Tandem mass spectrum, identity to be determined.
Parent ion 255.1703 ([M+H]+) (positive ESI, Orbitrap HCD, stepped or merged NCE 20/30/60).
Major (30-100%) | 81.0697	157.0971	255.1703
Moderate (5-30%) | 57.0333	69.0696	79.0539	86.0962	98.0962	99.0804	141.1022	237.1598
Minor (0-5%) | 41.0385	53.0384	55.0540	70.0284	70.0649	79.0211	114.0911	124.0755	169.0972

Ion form [M+H]+; neutral M computed as 255.1703 - 1.0073 = 254.1630.
Tolerance 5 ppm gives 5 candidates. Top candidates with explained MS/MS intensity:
C13H22N2O3 -0.1 ppm, 98%
C11H24F2N2S +0.8 ppm, 19%
C8H23ClN6O +3.3 ppm, 9%
C7H23N6O2P +4.0 ppm, 31%
C10H23FN2O4 -4.6 ppm, 9%
Highest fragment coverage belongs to C13H22N2O3, which deviates by -0.1 ppm and has RDBE 4.
Can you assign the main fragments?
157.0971 C7H13N2O2+, loss of C6H10O
141.1022 C7H13N2O+, loss of C6H10O2
99.0804 C6H11O+, loss of C7H12N2O2
86.0962 C5H12N+, loss of C8H11NO3
81.0697 C6H9+, loss of C7H14N2O3
79.0539 C6H7+, loss of C7H16N2O3
57.0333 C3H5O+, loss of C10H18N2O2
Fragment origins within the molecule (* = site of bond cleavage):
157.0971 *N1C(=O)NC(CC)(CC)C1=O
99.0804 *CC1CCCOC1
86.0962 *NC(*)(CC)CC
So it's CCC1(CC)NC(=O)N(CC2CCCOC2)C1=O, which fits C13H22N2O3.
